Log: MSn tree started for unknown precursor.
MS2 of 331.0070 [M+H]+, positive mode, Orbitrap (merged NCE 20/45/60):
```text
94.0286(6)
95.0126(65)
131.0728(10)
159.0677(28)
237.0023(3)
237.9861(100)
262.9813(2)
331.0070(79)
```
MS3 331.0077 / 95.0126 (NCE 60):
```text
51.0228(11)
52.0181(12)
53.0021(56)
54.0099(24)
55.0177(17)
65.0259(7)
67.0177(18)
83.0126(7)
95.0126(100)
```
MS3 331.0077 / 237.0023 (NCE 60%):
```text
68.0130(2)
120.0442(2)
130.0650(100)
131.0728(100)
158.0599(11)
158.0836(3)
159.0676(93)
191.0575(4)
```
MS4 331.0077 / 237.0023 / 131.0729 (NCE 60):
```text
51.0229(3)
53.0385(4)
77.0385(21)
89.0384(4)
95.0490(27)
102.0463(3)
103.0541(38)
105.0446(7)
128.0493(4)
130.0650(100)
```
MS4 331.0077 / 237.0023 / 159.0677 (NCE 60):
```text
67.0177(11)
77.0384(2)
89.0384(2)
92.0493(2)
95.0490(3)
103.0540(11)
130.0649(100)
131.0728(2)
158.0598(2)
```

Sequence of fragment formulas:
C15H12BrN2O2+, minus C10H9BrN2 gives C5H3O2+
C15H12BrN2O2+, minus C5H2O2 gives C10H10BrN2+
Question: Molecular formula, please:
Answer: C15H11BrN2O2
Question: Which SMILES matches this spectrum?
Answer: Cc1cc(NC(=O)c2ccco2)c2cc(Br)ccc2n1
